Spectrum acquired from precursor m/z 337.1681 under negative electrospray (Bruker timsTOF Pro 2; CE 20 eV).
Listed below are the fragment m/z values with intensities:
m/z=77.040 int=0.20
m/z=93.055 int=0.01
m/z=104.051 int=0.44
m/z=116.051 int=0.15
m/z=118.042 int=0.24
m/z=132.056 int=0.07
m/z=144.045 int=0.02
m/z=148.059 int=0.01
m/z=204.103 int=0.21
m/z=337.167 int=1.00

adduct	[M-H]-
formula	C19H22N4O2
smiles	C(OC(C)C)c1ccc(CNC(=O)Cn2nnc3ccccc32)cc1
